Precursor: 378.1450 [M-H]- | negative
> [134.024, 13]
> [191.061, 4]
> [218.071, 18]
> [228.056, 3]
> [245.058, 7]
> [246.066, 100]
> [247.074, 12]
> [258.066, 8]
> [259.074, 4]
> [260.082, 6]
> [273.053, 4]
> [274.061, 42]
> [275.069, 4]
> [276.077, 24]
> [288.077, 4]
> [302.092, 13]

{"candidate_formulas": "C16H22ClN7O2 (-0.2 ppm), C21H21N3O4 (-2.5 ppm), C14H26N3O7P (+3.8 ppm); 43 CHNOPSFCl formulas within 5 ppm", "formula": "C21H21N3O4", "fragments": "276.077 C16H10N3O2-, 274.061 C16H8N3O2-, 246.066 C15H8N3O-", "class": "Organoheterocyclic compounds > Diazanaphthalenes > Benzodiazines", "groups": "alcohol; methoxy; aniline nitrogen; benzene ring; pyrimidine; alkyne", "smiles": "C#Cc1cccc(Nc2ncnc3cc(OCCOC)c(OCCO)cc23)c1", "instrument": "Orbitrap ID-X", "collision_energy": "NCE 60%"}
